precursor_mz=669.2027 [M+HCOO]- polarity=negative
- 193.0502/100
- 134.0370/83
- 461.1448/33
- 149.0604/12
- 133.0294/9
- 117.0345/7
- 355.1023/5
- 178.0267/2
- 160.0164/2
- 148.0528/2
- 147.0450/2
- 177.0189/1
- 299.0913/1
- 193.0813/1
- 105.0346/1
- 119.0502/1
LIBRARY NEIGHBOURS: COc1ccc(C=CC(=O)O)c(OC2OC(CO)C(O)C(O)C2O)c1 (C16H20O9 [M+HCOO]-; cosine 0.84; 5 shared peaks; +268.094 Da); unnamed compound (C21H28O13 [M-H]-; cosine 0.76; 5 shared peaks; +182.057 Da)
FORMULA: C29H36O15
SMILES: C(=CC(=O)OCc1ccc(OC2OC(CO)C(O)C(O)C2O)cc1)c1ccc(OC2OC(CO)C(O)C(O)C2O)c(OC)c1
NAME: Bletilloside A
INSTRUMENT: Orbitrap ID-X, MSn scans merged into one pseudo-MS2
COLLISION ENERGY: NCE 15/20/40/60 merged
